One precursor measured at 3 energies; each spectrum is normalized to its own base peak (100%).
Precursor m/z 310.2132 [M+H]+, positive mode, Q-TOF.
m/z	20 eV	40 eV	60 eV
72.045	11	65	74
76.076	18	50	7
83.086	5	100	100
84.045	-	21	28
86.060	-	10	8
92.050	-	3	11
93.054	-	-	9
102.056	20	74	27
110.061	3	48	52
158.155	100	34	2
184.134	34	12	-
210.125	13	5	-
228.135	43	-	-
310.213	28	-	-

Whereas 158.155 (C9H20NO+) is the most intense fragment under gentle conditions, 83.086 (C6H11+) prevails under harsh ones.
{"fragments": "228.135 C10H18N3O3+; 210.125 C10H16N3O2+; 184.134 C10H18NO2+; 158.155 C9H20NO+; 110.061 C6H8NO+; 102.056 C4H8NO2+; 92.050 C6H6N+; 84.045 C4H6NO+", "formula": "C16H27N3O3", "name": "1-cyclohexyl-3-(3-ethyl-5-methyl-1,2-oxazol-4-yl)-1-(2-hydroxypropyl)urea", "smiles": "c1(C)onc(CC)c1NC(=O)N(CC(C)O)C1CCCCC1"}
